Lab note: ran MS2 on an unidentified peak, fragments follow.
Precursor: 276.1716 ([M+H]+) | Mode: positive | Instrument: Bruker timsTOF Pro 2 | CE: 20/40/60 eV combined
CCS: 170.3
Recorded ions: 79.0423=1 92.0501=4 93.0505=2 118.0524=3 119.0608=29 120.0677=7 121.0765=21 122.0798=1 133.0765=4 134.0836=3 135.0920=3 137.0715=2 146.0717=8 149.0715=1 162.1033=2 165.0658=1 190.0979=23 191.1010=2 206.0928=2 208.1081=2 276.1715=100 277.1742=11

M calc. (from [M+H]+): 276.1716 - 1.0073 = 275.1643 Da
Note: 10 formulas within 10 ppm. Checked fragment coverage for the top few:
C8H21N9S +0.9 ppm, 21%
C15H21N3O2 +3.4 ppm, 76%
C10H22ClN7 +6.5 ppm, 6%
C8H18FN9O +9.0 ppm, 42%
C10H19F2N7 -9.7 ppm, 21%
C15H21N3O2 explains the most fragment signal, so it is taken as the formula (+3.4 ppm, 7 rings plus double bonds).
Major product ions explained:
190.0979 C10H12N3O+, loss of C5H10O
146.0717 C8H8N3+, loss of C7H14O2
121.0765 C7H9N2+, loss of C8H13NO2
119.0608 C7H7N2+, loss of C8H15NO2
92.0501 C6H6N+, loss of C9H16N2O2
Proposed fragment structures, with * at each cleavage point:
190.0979 *CCN(*)C(=O)c1ccnc(C2CC2)n1
121.0765 *c1ccnc(C2CC2)n1
119.0608 *c1ccnc(C2CC2)n1
Solution: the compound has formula C15H21N3O2 and SMILES CCC1(C)COCCN1C(=O)c1ccnc(C2CC2)n1.
